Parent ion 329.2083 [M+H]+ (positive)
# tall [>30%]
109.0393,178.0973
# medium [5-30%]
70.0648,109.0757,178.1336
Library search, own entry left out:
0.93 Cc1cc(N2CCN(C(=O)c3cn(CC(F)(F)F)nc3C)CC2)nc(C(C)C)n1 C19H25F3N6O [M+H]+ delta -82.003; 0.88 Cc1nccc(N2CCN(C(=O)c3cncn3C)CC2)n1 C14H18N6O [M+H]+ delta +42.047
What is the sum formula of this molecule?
C17H24N6O
For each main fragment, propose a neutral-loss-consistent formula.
178.0973 C9H12N3O+; 109.0393 C5H5N2O+; 70.0648 C4H8N+
Substructure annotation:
amide; piperazine; pyrazole; pyrimidine
SMILES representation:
Cc1cc(N2CCN(C(=O)c3ccnn3C)CC2)nc(C(C)C)n1
Instrument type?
Orbitrap ID-X
CE:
NCE 60
